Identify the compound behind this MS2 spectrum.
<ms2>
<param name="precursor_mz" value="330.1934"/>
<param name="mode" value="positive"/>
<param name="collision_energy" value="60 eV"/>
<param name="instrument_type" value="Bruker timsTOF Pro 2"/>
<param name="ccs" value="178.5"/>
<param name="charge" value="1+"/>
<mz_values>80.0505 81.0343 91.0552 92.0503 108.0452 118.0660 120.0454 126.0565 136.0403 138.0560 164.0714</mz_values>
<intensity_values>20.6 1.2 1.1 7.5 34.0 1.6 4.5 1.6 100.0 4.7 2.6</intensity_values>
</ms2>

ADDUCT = [M+H]+
NEUTRAL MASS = 329.1852
PRECURSOR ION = C17H24N5O2+
FRAGMENTS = 136.0403 C7H6NO2+, 108.0452 C6H6NO+, 80.0505 C5H6N+
FORMULA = C17H23N5O2
RDBE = 9
GROUPS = amide; pyridine; piperidine
SMILES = CCOc1nc(C)ccc1C(=O)N1CCCC(Cn2cncn2)C1
